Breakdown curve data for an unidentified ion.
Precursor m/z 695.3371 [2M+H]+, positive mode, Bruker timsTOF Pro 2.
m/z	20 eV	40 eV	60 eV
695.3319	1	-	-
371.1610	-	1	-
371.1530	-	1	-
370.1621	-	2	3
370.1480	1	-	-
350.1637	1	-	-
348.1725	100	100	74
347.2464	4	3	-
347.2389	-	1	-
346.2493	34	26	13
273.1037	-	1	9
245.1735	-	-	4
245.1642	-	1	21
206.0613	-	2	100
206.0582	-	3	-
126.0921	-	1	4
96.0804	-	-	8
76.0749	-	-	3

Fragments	206.0613 C11H9FNO2+
Formula	C18H22FN3O3
Smiles	O1CCN(C)C2CN(C(=O)c3cc(N4CCCC4=O)ccc3F)CC12
